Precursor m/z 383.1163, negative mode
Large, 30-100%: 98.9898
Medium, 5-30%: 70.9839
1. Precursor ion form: [M-H]-
2. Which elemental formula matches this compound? C17H19F3N4OS
3. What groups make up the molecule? amide; thioether; benzene ring; trifluoromethyl
4. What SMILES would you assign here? O=C(NC1CCCC(C(F)(F)F)C1)c1ccc(CSc2nnc[nH]2)cc1
5. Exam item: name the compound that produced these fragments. 4-[(4H-1,2,4-triazol-3-ylsulfanyl)methyl]-N-[3-(trifluoromethyl)cyclohexyl]benzamide
6. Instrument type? Bruker timsTOF Pro 2
7. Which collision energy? 40 eV
8. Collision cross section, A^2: 177.8
